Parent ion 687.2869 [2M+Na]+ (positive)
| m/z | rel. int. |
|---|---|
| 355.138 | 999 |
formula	C16H20N4O4
instrument	Bruker timsTOF Pro 2
collision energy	20/40/60 eV combined
ccs	241.4
